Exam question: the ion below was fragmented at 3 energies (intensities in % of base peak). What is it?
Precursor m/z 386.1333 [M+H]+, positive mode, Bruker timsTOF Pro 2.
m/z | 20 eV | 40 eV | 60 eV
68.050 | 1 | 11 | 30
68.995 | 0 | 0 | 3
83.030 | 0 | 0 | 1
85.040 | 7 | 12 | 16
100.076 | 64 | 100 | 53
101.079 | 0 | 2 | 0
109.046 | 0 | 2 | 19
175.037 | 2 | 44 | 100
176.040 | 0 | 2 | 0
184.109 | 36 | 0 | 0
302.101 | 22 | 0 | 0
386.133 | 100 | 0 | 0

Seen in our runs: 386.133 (C17H19F3N3O4+) tops the low-energy scan, 175.037 (C8H6F3O+) tops the high-energy scan.
1. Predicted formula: C17H18F3N3O4
2. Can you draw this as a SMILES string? COC1CC(c2nnc(C)o2)N(C(=O)Cc2ccc(OC(F)(F)F)cc2)C1
